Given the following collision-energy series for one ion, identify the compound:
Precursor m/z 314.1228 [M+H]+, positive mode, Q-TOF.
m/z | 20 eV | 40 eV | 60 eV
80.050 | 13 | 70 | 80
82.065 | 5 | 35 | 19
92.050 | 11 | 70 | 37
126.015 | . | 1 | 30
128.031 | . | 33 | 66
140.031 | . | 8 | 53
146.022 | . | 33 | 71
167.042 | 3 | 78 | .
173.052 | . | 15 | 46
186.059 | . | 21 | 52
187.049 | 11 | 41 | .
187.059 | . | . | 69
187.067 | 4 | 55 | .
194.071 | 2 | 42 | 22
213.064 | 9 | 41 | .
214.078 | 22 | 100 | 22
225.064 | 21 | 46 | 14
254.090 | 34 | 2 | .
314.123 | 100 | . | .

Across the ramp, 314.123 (C13H15F3N5O+) is the base peak at the low end and 80.050 (C5H6N+) at the high end.
Fragments	225.064 C11H8F3N2+, 213.064 C10H8F3N2+, 187.049 C8H6F3N2+, 146.022 C6H3F3N+, 126.015 C6H2F2N+, 82.065 C5H8N+, 80.050 C5H6N+
Formula	C13H14F3N5O
Smiles	COC1CN(c2ncccc2C(F)(F)F)CC1c1c[nH]nn1
